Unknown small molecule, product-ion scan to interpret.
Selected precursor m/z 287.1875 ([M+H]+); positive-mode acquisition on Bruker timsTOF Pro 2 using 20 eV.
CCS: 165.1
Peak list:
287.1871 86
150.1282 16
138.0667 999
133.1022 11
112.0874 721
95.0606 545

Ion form [M+H]+; neutral M computed as 287.1875 - 1.0073 = 286.1802.
formula_candidates=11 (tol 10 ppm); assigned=C16H22N4O; error=+3.0 ppm; rdbe=8
Which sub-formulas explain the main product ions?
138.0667 C6H8N3O+, loss of C10H15N
112.0874 C5H10N3+, loss of C11H13NO
95.0606 C5H7N2+, loss of C11H16N2O
Assigned: 1-[2-(3,5-dimethylphenyl)ethyl]-3-[(1-methyl-1H-imidazol-2-yl)methyl]urea / C16H22N4O / Cc1cc(C)cc(CCNC(=O)NCc2nccn2C)c1
